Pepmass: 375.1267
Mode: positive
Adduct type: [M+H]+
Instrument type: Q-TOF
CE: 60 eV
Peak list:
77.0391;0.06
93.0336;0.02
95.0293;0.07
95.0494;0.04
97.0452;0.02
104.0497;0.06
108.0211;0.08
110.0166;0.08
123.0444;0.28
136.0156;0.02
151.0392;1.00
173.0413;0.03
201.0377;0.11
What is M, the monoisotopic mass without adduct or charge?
374.1190
Which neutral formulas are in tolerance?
C15H25F3O3S2 (-0.8 ppm), C18H16F2N4O3 (+1.0 ppm), C15H29Cl2O4P (+3.7 ppm), C15H23ClN4O3S (+4.0 ppm), C11H22N2O12 (+5.7 ppm); 120 CHNOPSFCl formulas within 10 ppm
What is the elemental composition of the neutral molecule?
C18H16F2N4O3
Class-specific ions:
77.0391 = phenyl
Putative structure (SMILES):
COc1cc(C(=O)NCc2nc(-c3ccccc3)n[nH]2)ccc1OC(F)F
